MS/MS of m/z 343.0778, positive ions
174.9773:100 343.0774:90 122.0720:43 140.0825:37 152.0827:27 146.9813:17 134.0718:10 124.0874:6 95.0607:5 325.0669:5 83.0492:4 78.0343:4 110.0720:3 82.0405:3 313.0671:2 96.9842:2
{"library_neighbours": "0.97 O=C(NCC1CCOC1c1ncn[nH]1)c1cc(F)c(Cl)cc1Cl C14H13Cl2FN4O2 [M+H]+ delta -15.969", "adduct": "[M+H]+", "formula": "C14H13ClF2N4O2", "smiles": "Clc1c(F)ccc(C(=O)NCC2CCOC2c2ncn[nH]2)c1F", "instrument": "Bruker timsTOF Pro 2", "collision_energy": "stepped 20/40/60 eV", "ccs": "174.5"}
